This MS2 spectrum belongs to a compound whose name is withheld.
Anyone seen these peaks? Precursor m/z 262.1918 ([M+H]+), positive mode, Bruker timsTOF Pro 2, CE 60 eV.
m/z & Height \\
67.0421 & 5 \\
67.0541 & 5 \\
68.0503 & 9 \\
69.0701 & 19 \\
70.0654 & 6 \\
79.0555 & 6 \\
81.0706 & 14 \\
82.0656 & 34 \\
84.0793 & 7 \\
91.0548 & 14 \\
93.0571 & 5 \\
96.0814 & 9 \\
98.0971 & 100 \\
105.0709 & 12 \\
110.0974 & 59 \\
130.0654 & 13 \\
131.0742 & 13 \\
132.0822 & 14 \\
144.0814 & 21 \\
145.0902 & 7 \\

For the [M+H]+ case the neutral comes to 262.1918 - 1.0073 = 261.1845 Da.
Tolerance 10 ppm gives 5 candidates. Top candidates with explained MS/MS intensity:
C15H23N3O +1.6 ppm, 98%
C12H24FN3O2 -2.8 ppm, 70%
C13H28NO2P -4.8 ppm, 70%
C14H28ClNO -5.4 ppm, 34%
C8H20FN9 +7.5 ppm, 91%
C15H23N3O (+1.6 ppm, RDBE 6) gives the best fit to the product ions.
Subformula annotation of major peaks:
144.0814 C10H10N+, loss of C5H14N2O
110.0974 C7H12N+, loss of C8H12N2O
98.0971 C6H12N+, loss of C9H12N2O
82.0656 C5H8N+, loss of C10H16N2O
69.0701 C5H9+, loss of C10H15N3O
Annotation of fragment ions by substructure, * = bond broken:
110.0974 *C1CCN(C(*)C)CC1
82.0656 *C1CCN(*)CC1
Final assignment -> 2-{4-[(4-methylphenyl)amino]piperidin-1-yl}propanamide, C15H23N3O, Cc1ccc(NC2CCN(C(C)C(N)=O)CC2)cc1
